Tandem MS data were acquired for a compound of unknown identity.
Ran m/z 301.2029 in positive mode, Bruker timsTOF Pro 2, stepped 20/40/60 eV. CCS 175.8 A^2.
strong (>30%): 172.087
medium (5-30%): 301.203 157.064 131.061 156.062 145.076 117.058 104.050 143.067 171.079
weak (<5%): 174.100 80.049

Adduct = [M+H]+
Neutral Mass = 300.1950
Precursor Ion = C17H25N4O+
Fragments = 172.087 C10H10N3+; 80.049 C5H6N+
Formula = C17H24N4O
Smiles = Cn1cc(CNCC2(O)CCCCC2)c(-c2ccncc2)n1
